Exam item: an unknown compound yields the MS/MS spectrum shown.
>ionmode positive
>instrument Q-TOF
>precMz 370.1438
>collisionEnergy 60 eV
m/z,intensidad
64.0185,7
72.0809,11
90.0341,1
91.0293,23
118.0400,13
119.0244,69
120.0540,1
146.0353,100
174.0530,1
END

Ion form [M+H]+; neutral M computed as 370.1438 - 1.0073 = 369.1365.
We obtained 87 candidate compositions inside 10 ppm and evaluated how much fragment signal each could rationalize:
C14H17F2N7O3 +1.2 ppm, 100%
C12H19F4N7S +1.8 ppm, 100%
C17H19N7OS -1.8 ppm, 100%
C19H20ClN5O +2.4 ppm, 100%
Product-ion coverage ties C19H20ClN5O with C14H17F2N7O3; formula assigned as C19H20ClN5O (+2.4 ppm, RDBE 12).
Given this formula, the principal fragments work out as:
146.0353 C7H4N3O+, loss of C12H17ClN2
118.0400 C6H4N3+, loss of C13H17ClN2O
72.0809 C4H10N+, loss of C15H11ClN4O
Which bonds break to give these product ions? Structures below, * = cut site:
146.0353 *C(=O)c1ccc2nncn2c1
118.0400 *c1ccc2nncn2c1
72.0809 *N1CCCC1
Output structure O=C(NCC(c1cccc(Cl)c1)N1CCCC1)c1ccc2nncn2c1, formula C19H20ClN5O.
